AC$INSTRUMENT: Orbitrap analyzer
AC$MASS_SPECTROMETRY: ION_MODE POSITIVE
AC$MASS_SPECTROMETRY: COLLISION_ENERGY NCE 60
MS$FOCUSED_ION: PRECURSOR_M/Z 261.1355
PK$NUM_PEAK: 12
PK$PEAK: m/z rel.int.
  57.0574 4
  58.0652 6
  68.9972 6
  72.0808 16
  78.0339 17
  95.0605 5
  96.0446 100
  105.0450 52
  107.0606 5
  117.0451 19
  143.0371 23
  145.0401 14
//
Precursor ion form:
[M+H]+
Anyone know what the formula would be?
C13H16N4O2
Connectivity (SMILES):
CNC(C)CNC(=O)c1cc(-c2ccccn2)no1
